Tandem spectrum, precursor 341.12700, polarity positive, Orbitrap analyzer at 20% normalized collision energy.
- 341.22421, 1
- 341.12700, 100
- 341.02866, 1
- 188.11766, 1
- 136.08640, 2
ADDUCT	[M+H]+
FORMULA	C17H17ClN6
PRECURSOR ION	C17H18ClN6+
SMILES	Cc1ccnc(N2CC3CN(c4ncc(C#N)cc4Cl)CC3C2)n1
